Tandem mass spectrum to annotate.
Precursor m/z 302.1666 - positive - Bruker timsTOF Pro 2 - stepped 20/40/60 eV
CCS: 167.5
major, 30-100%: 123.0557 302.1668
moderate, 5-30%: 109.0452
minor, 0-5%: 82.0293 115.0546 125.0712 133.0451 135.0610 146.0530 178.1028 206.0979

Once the [M+H]+ adduct is accounted for, M = 302.1666 - 1.0073 = 301.1593 Da.
How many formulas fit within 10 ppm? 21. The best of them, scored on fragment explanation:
C17H20FN3O +0.9 ppm, 99%
C14H21F2N3O2 -2.9 ppm, 94%
C12H23N5O2S +6.9 ppm, 81%
C17H20FN3O (+0.9 ppm, RDBE 9) gives the best fit to the product ions.
Which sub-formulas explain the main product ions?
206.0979 C12H13FNO+, loss of C5H8N2
135.0610 C9H8F+, loss of C8H13N3O
123.0557 C6H7N2O+, loss of C11H14FN
109.0452 C7H6F+, loss of C10H15N3O; fluorobenzyl
82.0293 C4H4NO+, loss of C13H17FN2
Fragmentation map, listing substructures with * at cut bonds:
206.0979 *C(=O)N1CCCC1Cc1cccc(F)c1
135.0610 *CC(*)Cc1cccc(F)c1
123.0557 *C(=O)c1cnn(C)c1C
109.0452 *Cc1cccc(F)c1
Hence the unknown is Cc1c(C(=O)N2CCCC2Cc2cccc(F)c2)cnn1C, corresponding to C17H20FN3O.
Isomeric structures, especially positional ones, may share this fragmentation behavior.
